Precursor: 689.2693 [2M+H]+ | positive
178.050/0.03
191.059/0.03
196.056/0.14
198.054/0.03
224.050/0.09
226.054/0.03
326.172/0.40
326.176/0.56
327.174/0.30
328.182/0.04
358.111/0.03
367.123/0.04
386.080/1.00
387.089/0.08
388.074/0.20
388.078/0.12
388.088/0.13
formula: C17H20N4O2S
groups: amide; thioether; benzene ring; pyrazole
name: N-(2,3-dimethylphenyl)-3-(3-methyl-1H-pyrazole-5-carbonyl)-1,3-thiazolidine-4-carboxamide
smiles: Cc1cc(C(=O)N2CSCC2C(=O)Nc2cccc(C)c2C)[nH]n1
instrument: Bruker timsTOF Pro 2
collision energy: 40 eV
ccs: 248.5
